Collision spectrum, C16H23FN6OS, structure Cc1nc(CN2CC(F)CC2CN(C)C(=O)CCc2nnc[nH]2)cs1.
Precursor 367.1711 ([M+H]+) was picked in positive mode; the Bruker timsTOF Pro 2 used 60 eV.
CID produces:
70.9953: 51, 94.0660: 3, 96.0566: 29, 112.0219: 100, 124.0492: 7, 213.0833: 2
CCS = 179.9
